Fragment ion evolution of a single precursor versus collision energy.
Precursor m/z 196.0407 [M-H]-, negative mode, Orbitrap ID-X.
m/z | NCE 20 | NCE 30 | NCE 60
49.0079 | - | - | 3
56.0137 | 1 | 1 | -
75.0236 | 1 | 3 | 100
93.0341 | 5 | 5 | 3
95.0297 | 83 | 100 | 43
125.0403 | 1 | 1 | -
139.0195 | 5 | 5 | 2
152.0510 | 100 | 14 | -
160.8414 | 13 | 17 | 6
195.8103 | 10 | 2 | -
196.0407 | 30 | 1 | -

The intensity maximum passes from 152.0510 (C8H7FNO-) at low energy to 75.0236 (C6H3-) at high energy.
Fragments	152.0510 C8H7FNO-; 95.0297 C6H4F-; 75.0236 C6H3-
Formula	C9H8FNO3
Name	(3-Fluoro-benzoylamino)-acetic acid
Smiles	O=C(O)CNC(=O)c1cccc(F)c1
